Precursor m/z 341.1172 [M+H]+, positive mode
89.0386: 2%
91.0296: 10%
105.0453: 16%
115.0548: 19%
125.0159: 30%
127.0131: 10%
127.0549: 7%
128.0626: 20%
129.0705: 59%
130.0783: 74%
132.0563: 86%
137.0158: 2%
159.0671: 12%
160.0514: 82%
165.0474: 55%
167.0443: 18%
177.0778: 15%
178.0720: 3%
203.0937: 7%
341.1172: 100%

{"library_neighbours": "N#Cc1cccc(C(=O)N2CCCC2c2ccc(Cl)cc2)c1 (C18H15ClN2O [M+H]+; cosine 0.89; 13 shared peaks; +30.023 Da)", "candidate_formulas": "C16H22ClN2O2P (-2.4 ppm), C18H17ClN4O (+2.5 ppm), C8H18ClFN10S (-2.9 ppm), C12H19ClF2N4O3 (-4.3 ppm), C16H21FN2OS2 (+5.9 ppm); 83 CHNOPSFCl formulas within 10 ppm", "formula": "C18H17ClN4O", "fragments": "165.0474 C10H10Cl+, 160.0514 C8H6N3O+, 132.0563 C7H6N3+, 130.0783 C10H10+, 129.0705 C10H9+", "rdbe": "12", "smiles": "Cc1nc2nccc(C(=O)NC3CC(c4ccc(Cl)cc4)C3)c2[nH]1", "instrument": "Bruker timsTOF Pro 2", "collision_energy": "stepped 20/40/60 eV", "ccs": "193.4"}
